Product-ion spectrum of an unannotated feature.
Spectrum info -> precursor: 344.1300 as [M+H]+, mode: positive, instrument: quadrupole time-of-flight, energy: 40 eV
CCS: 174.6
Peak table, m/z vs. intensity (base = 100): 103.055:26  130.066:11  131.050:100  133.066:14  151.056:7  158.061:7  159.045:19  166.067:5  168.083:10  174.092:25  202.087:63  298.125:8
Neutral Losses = CH2O2 (formic acid (or H2O + CO)) to 298.125
Formula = C19H18FNO4
Smiles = O=C(O)c1ccccc1CCC(=O)N1CCOc2ccc(F)cc2C1
